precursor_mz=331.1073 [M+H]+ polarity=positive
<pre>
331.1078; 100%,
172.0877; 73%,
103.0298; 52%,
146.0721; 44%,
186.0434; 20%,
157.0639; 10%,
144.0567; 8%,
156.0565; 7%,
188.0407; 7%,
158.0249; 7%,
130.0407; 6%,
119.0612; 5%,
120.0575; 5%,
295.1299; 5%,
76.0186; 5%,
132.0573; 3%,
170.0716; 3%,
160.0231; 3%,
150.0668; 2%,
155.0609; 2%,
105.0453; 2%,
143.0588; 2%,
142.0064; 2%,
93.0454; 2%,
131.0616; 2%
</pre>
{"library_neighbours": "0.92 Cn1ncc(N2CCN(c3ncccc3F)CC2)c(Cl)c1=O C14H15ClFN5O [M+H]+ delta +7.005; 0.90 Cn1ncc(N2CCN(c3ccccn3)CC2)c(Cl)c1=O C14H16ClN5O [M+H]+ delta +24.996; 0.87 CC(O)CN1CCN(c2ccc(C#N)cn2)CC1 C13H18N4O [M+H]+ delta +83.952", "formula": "C15H15ClN6O", "neutral_losses": "ClH (hydrogen chloride) to 295.1299", "groups": "nitrile, pyridine, piperazine, aryl chloride", "smiles": "Cn1ncc(N2CCN(c3cc(C#N)ccn3)CC2)c(Cl)c1=O", "instrument": "Bruker timsTOF Pro 2", "collision_energy": "20/40/60 eV combined", "ccs": "179.0"}
